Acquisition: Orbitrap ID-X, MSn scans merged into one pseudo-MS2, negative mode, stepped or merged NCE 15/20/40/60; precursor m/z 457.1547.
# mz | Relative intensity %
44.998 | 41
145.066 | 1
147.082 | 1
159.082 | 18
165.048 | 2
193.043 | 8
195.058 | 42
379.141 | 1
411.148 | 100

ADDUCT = [M+HCOO]-
NEUTRAL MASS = 412.1554
FORMULA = C23H25ClN2O3
FRAGMENTS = 411.148 C23H24ClN2O3-; 195.058 C11H12ClO-; 193.043 C11H10ClO-; 159.082 C11H11O-
SMILES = N1(C)C(=O)CCc2cc(C(=O)NCC3(c4ccc(Cl)cc4)CCOCC3)ccc21
